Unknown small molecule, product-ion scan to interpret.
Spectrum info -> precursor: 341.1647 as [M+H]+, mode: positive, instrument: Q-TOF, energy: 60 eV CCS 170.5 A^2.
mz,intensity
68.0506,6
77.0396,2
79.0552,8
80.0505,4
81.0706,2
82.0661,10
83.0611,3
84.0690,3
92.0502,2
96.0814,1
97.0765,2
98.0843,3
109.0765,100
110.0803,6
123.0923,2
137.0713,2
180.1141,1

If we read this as [M+H]+, the neutral should be 341.1647 - 1.0073 = 340.1574 Da.
Entry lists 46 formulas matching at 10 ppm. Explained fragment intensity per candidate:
C15H21F5N2O +0.1 ppm, 96%
C13H18F2N8O +0.8 ppm, 96%
C15H24N4O3S +1.5 ppm, 96%
Fragments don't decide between C15H24N4O3S and C15H21F5N2O here. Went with C15H24N4O3S (+1.5 ppm, RDBE 6).
Proposed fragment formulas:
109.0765 C6H9N2+, loss of C9H16N2O3S
82.0661 C5H8N+, loss of C10H17N3O3S
80.0505 C5H6N+, loss of C10H19N3O3S
79.0552 C6H7+, loss of C9H18N4O3S
68.0506 C4H6N+, loss of C11H19N3O3S
Parts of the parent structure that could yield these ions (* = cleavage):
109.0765 *Cn1nc(C)cc1C
Result: 3-{4-[2-(3,5-dimethyl-1H-pyrazol-1-yl)acetyl]piperazin-1-yl}-1lambda6-thiolane-1,1-dione | C15H24N4O3S | Cc1cc(C)n(CC(=O)N2CCN(C3CCS(=O)(=O)C3)CC2)n1
